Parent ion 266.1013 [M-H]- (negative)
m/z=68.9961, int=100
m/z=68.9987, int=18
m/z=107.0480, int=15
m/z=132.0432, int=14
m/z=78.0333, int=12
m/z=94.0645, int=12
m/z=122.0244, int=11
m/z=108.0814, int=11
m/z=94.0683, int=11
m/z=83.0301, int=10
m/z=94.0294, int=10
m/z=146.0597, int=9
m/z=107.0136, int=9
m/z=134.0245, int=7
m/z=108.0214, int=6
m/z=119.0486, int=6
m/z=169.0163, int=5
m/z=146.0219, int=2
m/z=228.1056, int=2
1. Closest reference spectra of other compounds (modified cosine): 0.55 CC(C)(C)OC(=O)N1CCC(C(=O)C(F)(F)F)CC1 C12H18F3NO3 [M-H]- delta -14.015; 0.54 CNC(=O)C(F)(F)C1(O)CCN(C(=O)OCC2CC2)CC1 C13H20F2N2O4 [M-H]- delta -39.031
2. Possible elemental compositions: C11H16F3NO3 (+1.3 ppm), C7H18N5O4P (-4.0 ppm), C14H15F2NO2 (+5.6 ppm), C8H17N3O7 (+7.2 ppm), C13H17NO5 (-7.8 ppm); 16 CHNOPSFCl formulas within 10 ppm
3. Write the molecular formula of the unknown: C11H16F3NO3
4. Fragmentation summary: 78.0333 C5H4N-, 68.9987 C3HO2-, 68.9961 CF3-
5. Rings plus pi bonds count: 3
6. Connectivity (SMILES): CCCCN(CC(F)(F)F)C(=O)C1CC1C(=O)O
7. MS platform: Bruker timsTOF Pro 2
8. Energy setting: 60 eV
9. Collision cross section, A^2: 154.1
